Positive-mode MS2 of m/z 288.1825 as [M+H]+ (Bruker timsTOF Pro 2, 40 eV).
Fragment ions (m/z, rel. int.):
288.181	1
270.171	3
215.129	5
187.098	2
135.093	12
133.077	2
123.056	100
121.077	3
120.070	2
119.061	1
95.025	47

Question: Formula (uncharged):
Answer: C15H21N5O
Question: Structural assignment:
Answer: CCn1cc(C(=O)N(C)CC2CCn3ccnc3C2)cn1
Question: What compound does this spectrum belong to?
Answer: 1-ethyl-N-({5H,6H,7H,8H-imidazo[1,2-a]pyridin-7-yl}methyl)-N-methyl-1H-pyrazole-4-carboxamide
